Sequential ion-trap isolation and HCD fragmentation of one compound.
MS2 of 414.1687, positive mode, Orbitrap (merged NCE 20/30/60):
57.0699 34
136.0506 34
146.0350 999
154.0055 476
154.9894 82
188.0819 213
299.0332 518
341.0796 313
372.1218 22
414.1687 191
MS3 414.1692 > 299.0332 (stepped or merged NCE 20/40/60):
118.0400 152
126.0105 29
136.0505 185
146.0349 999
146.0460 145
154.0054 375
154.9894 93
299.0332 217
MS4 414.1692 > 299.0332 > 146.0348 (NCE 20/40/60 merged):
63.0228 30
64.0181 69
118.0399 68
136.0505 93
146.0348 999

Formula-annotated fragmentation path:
C21H25ClN5O2+ -(C7H17N)-> C14H8ClN4O2+ -(C7H4ClNO)-> C7H4N3O+
{"adduct": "[M+H]+", "formula": "C21H24ClN5O2", "name": "N-{3-chloro-4-[(2-methylpropyl)carbamoyl]phenyl}-1-(propan-2-yl)-1H-pyrazolo[3,4-b]pyridine-5-carboxamide", "smiles": "CC(C)CNC(=O)c1ccc(NC(=O)c2cnc3c(cnn3C(C)C)c2)cc1Cl"}
